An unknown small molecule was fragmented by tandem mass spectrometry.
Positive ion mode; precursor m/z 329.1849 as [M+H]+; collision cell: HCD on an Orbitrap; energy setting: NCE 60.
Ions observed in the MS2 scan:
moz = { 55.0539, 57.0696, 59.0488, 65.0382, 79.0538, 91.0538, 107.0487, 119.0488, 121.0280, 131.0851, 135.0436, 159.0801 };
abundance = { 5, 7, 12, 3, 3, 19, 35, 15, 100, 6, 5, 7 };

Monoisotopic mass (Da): 328.1787
Major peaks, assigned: 121.0280 C7H5O2+; 119.0488 C8H7O+; 107.0487 C7H7O+; 91.0538 C7H7+; 59.0488 C3H7O+
Peak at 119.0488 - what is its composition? C8H7O+
Which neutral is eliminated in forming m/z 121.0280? C12H20N2O
Marker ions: 57.0696 = butyl cation
Formula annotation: C19H24N2O3
Compute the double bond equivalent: 9
What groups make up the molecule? amide; benzene ring
What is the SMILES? CCCCOc1ccccc1C(=O)Nc1onc2c1CC(C)CC2
